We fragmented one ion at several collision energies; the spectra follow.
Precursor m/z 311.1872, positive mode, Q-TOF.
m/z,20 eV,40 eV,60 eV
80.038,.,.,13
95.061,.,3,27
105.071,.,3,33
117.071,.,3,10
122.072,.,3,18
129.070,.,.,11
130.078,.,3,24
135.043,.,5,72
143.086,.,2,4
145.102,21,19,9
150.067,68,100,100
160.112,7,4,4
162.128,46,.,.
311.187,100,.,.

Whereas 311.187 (C18H23N4O+) is the most intense fragment under gentle conditions, 150.067 (C7H8N3O+) prevails under harsh ones.
1. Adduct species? [M+H]+
2. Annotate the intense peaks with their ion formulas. 162.128 C11H16N+; 150.067 C7H8N3O+; 145.102 C11H13+; 135.043 C6H5N3O+; 130.078 C10H10+; 129.070 C10H9+; 122.072 C6H8N3+; 105.071 C8H9+
3. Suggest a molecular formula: C18H22N4O
4. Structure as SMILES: CCc1ncc(NC(=O)N2CCCC2c2cccc(C)c2)cn1
